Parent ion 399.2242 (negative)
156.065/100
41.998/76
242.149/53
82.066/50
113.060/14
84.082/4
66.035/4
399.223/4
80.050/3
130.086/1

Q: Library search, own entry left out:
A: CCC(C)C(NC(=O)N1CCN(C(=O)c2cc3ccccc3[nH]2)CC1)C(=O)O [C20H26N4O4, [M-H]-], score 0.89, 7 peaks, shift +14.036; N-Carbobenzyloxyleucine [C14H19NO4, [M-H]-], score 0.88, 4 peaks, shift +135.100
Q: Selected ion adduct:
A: [M-H]-
Q: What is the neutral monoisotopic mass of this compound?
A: 400.2322
Q: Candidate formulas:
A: C12H33N8O5P (+0.8 ppm), C17H27F3N8 (+1.0 ppm), C18H32N4O6 (-1.8 ppm), C17H35F2N2O4P (+3.1 ppm); 33 CHNOPSFCl formulas within 5 ppm
Q: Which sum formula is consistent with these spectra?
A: C18H32N4O6
Q: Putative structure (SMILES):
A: CCC(C)C(NC(=O)N1CCN(C(=O)NC(C(=O)O)C(C)CC)CC1)C(=O)O
Q: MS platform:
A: Orbitrap ID-X, MSn scans merged into one pseudo-MS2
Q: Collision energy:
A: NCE 20/30/40/60 merged
